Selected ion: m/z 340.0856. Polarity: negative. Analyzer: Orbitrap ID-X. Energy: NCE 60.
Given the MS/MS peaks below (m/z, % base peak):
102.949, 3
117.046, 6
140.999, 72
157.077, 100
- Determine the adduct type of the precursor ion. [M-H]-
- Mass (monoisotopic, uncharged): 341.0931
- What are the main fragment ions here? 157.077 C10H9N2-; 117.046 C7H5N2-
- Identify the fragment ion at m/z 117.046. C7H5N2-
- Formula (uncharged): C18H16ClN3O2
- Please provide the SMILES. COc1ccc(Cl)cc1NC(=O)Nc1cc(C)nc2ccccc12
